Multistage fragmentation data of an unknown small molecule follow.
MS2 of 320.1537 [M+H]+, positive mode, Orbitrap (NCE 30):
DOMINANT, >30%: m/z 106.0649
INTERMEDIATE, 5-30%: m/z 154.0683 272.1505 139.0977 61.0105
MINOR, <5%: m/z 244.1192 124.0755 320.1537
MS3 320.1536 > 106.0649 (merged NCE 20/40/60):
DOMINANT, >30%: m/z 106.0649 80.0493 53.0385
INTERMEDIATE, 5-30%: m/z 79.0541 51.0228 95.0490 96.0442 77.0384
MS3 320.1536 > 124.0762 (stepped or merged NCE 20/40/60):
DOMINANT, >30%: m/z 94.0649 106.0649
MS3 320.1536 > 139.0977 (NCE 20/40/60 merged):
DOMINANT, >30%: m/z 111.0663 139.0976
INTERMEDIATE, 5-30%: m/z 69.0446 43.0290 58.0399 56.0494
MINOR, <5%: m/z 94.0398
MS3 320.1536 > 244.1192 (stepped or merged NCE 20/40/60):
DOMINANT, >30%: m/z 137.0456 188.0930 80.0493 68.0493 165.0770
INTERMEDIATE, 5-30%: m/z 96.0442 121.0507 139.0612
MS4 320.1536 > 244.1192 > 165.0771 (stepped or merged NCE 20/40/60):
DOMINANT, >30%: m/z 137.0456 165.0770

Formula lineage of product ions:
C15H22N5OS+ -(C8H14N4OS)-> C7H8N+
C15H22N5OS+ -(C8H12N4S)-> C7H10NO+
C15H22N5OS+ -(C9H11NOS)-> C6H11N4+
C15H22N5OS+ -(C3H8S)-> C12H14N5O+ -(C5H5N)-> C7H9N4O+
Candidate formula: C15H21N5OS
Report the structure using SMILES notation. CSCCC(C(=O)Nc1n[nH]c(C2CCC2)n1)n1cccc1
